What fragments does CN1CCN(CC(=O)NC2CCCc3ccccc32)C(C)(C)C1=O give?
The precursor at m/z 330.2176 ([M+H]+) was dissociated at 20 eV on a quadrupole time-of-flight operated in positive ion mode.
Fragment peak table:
intermediate, 5-30%	155.1158,172.1438
dominant, 30-100%	131.0862,200.1396,302.2234,330.2177
